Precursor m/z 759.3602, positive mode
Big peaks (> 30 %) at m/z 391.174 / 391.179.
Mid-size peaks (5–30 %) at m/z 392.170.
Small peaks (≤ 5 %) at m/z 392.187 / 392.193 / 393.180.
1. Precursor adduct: [2M+Na]+
2. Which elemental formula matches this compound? C20H24N4O3
3. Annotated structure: C1CCCCN(CC(=O)Nc2ccc(Oc3ncccn3)cc2C)C(=O)C1
4. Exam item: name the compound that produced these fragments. N-[2-methyl-4-(pyrimidin-2-yloxy)phenyl]-2-(2-oxoazocan-1-yl)acetamide
5. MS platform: Bruker timsTOF Pro 2
6. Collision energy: 40 eV
7. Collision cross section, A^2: 276.5
